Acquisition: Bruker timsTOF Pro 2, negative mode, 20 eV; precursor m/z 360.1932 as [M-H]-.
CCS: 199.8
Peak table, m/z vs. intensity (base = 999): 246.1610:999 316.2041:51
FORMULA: C19H27N3O4
FRAGMENTS: 316.2041 C18H26N3O2-; 246.1610 C14H20N3O-
RDBE: 8
SMILES: CC(C)(C(=O)O)C(=O)Nc1cccc(NC(=O)CN2CCCCCC2)c1
